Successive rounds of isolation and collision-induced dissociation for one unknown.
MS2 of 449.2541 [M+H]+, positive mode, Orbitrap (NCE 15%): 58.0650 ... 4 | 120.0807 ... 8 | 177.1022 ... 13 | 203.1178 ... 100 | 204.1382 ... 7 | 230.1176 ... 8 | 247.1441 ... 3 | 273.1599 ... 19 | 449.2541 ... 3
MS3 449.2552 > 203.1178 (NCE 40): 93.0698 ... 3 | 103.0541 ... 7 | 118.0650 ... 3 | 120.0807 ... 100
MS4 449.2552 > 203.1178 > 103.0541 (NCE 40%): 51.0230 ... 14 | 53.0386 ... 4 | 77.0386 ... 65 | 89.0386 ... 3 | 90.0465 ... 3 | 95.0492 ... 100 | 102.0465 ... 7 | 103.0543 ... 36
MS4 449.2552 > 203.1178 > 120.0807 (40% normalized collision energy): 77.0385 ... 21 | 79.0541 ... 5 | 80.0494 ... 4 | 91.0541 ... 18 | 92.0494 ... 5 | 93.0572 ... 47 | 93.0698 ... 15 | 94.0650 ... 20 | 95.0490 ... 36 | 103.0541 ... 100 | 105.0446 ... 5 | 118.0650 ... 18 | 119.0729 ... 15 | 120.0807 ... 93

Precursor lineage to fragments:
C26H33N4O3+ -(C14H18N2O2)-> C12H15N2O+ -(C4H8N2O)-> C8H7+
C26H33N4O3+ -(C14H18N2O2)-> C12H15N2O+ -(C4H5NO)-> C8H10N+
Formula: C26H32N4O3
Smiles: CC(NC(=O)N1CC(c2ccccc2)C2COCCC21)c1ccc(NC(=O)NC2CC2)cc1
